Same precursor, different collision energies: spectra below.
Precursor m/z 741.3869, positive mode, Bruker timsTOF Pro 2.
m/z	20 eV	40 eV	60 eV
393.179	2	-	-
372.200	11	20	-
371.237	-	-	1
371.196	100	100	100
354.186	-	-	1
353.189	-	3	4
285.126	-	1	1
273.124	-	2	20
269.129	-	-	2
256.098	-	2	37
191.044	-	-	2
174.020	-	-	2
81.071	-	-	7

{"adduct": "[2M+H]+", "formula": "C21H26N2O4", "smiles": "O=C(NCCC1CCCO1)c1ccc2c(c1)C(=O)N(C1CCCCC1)C2=O", "name": "2-cyclohexyl-1,3-dioxo-N-[2-(oxolan-2-yl)ethyl]-2,3-dihydro-1H-isoindole-5-carboxamide"}
